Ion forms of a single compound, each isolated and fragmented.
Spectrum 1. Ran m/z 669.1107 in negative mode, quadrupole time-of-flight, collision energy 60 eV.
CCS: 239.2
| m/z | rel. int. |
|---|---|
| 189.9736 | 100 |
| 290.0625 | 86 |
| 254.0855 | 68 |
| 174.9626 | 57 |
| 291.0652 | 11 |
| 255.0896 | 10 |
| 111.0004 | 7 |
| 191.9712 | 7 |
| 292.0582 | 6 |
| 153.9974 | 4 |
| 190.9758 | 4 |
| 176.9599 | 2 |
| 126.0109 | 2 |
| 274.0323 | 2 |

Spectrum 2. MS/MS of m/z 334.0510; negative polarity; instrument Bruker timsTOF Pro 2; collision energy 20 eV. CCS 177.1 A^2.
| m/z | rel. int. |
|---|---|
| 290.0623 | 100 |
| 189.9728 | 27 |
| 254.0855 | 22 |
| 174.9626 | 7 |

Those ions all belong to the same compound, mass 335.0590 from 669.1107 as [2M-H]-; 335.0583 from 334.0510 as [M-H]-.
Best-fit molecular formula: C13H18ClNO5S. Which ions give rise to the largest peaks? from the [M-H]- precursor, 290.0623 C12H17ClNO3S-, 254.0855 C12H16NO3S-, 189.9728 C6H5ClNO2S-, 174.9626 C6H4ClO2S-. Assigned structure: CC(C)C(C)(O)CNS(=O)(=O)c1ccc(C(=O)O)c(Cl)c1.
